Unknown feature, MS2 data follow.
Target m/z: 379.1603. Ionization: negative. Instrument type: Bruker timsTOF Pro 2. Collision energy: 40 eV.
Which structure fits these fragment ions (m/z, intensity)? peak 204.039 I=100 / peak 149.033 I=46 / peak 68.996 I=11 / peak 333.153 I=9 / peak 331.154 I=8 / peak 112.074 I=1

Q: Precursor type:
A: [M+HCOO]-
Q: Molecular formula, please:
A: C14H21F3N4O2
Q: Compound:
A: 3-{[1-methyl-3-(trifluoromethyl)-1H-pyrazol-4-yl]methyl}-1-[1-(oxolan-2-yl)propyl]urea
Q: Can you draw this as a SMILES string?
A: CCC(NC(=O)NCc1cn(C)nc1C(F)(F)F)C1CCCO1
